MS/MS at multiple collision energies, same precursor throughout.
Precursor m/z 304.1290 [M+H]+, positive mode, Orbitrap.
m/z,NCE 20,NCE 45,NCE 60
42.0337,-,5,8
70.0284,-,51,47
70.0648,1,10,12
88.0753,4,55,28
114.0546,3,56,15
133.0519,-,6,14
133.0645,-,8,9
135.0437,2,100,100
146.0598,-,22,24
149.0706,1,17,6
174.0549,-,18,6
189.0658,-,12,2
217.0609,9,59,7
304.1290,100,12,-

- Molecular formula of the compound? C15H17N3O4
- Structure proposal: COc1ccc(-c2nnc(CC(=O)N3CCOCC3)o2)cc1
- Compound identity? 2-[5-(4-METHOXYPHENYL)-1,3,4-OXADIAZOL-2-YL]-1-(MORPHOLIN-4-YL)ETHAN-1-ONE
